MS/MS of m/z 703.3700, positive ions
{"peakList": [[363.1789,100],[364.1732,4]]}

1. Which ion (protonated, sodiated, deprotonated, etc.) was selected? [2M+Na]+
2. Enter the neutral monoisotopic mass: 340.1899
3. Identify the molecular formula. C19H24N4O2
4. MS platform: Bruker timsTOF Pro 2
5. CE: 40 eV
6. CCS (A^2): 268.7
